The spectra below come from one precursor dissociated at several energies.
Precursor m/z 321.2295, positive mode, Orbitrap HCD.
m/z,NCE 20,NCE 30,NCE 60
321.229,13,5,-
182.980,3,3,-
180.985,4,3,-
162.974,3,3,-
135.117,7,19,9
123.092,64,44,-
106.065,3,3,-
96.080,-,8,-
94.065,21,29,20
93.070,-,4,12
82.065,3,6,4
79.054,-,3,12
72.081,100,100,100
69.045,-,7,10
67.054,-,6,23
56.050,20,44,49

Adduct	[M+H]+
Fragments	135.117 C10H15+, 94.065 C6H8N+, 93.070 C7H9+, 79.054 C6H7+, 72.081 C4H10N+, 67.054 C5H7+, 56.050 C3H6N+
Formula	C17H28N4O2
Smiles	CC(O)c1cn(C2CN(C(=O)CCCC3CCCCC3)C2)nn1
